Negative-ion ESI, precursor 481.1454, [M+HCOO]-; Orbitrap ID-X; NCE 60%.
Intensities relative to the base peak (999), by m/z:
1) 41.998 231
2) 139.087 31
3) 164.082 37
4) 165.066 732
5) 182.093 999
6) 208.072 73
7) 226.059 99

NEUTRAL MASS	436.1471
PRECURSOR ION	C20H20F3N6O5-
FRAGMENTS	208.072 C9H10N3O3-, 182.093 C8H12N3O2-, 165.066 C8H9N2O2-, 164.082 C8H10N3O-, 41.998 CNO-
FORMULA	C19H19F3N6O3
SMILES	O=C(NCC1CCCC12NC(=O)NC2=O)Nc1ccn(-c2cccc(C(F)(F)F)c2)n1
